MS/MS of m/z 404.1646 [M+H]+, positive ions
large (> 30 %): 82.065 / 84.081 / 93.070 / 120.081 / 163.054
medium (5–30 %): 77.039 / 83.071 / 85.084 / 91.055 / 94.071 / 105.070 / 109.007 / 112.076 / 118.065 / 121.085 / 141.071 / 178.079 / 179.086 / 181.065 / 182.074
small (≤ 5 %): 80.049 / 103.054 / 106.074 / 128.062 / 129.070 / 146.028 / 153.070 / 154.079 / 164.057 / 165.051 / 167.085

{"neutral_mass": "403.1566", "formula": "C20H25N3O4S", "fragments": "120.081 C8H10N+; 84.081 C5H10N+; 82.065 C5H8N+", "smiles": "NS(=O)(=O)N1CCC(C(=O)NCc2ccccc2COc2ccccc2)CC1", "instrument": "Bruker timsTOF Pro 2", "collision_energy": "60 eV", "ccs": "194.1"}
